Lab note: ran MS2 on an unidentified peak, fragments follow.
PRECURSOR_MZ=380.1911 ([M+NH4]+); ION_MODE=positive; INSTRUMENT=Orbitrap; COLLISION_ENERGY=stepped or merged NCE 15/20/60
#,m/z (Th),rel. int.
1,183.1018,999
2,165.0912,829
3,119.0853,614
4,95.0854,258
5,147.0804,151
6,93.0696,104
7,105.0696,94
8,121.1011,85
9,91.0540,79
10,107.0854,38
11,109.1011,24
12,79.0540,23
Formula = C16H26O9
Rdbe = 4
Smiles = CC1=C(COC2OC(CO)C(O)C(O)C2O)C(C(CO)C(=O)O)CC1
